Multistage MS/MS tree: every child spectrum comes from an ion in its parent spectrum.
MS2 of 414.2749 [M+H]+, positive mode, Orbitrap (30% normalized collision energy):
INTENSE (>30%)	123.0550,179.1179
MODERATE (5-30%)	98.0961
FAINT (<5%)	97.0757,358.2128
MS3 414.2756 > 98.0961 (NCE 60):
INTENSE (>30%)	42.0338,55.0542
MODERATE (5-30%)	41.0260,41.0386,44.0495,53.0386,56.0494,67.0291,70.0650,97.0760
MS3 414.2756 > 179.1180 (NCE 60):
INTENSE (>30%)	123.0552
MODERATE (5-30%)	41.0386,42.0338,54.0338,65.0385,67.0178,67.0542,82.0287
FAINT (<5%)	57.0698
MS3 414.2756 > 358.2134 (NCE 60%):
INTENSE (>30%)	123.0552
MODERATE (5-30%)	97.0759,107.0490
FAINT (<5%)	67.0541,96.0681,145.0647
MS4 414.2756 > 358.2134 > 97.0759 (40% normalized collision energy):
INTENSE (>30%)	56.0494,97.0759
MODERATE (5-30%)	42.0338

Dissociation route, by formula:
C24H36N3O3+ -(C18H24N2O3)-> C6H12N+
C24H36N3O3+ -(C14H21NO2)-> C10H15N2O+
C24H36N3O3+ -(C4H8)-> C20H28N3O3+ -(C15H19NO3)-> C5H9N2+
Q: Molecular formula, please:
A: C24H35N3O3
Q: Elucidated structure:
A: CCOc1ccc(C2(CNC(=O)c3c(C)nn(C(C)(C)C)c3C)CCOCC2)cc1
